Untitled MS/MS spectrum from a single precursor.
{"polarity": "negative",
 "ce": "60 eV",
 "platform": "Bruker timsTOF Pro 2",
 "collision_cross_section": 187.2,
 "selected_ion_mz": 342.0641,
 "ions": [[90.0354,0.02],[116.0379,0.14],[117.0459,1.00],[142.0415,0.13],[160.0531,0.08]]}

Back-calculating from [M-H]-, 342.0641 + 1.0073 yields a neutral mass of 343.0714 Da.
Tolerance 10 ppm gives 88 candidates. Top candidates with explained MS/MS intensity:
C12H15Cl2N7O -0.4 ppm, 100%
C18H9N5O3 +2.4 ppm, 100%
C17H14ClN3O3 -2.9 ppm, 100%
Both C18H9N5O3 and C17H14ClN3O3 rationalize the MS/MS pattern to the same extent, and the correct formula is C17H14ClN3O3 (-2.9 ppm, RDBE 12).
So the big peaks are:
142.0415 C8H4N3-, loss of C9H9ClO3
117.0459 C7H5N2-, loss of C10H8ClNO3
116.0379 C7H4N2-, loss of C10H9ClNO3
Identified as C(=O)(O)CC(NC(=O)c1ccc2[nH]ncc2c1)c1cccc(Cl)c1 (molecular formula C17H14ClN3O3).
